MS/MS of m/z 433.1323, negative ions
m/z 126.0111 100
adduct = [M-H]-
formula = C25H23ClN2O3
class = Quinolines and derivatives / Phenylquinolines
smiles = CC(=O)N1c2ccc(-c3ccc(C(=O)O)cc3)cc2C(Nc2ccc(Cl)cc2)CC1C
instrument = Orbitrap ID-X
collision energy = 60% (normalized)
